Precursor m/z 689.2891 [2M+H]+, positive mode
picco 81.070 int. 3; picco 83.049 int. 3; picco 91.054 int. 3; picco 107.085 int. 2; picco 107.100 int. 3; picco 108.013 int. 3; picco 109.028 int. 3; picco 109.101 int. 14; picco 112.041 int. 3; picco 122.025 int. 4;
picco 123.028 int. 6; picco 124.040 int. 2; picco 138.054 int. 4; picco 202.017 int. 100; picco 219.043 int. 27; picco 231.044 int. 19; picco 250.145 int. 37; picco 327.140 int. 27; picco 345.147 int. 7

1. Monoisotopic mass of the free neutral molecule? 344.1406
2. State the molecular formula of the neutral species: C15H24N2O5S
3. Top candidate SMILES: CS(=O)(=O)NCc1ccc(C(=O)NCC2CCCC(CO)C2)o1
4. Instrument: Bruker timsTOF Pro 2
5. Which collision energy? 60 eV
6. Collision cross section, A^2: 234.9
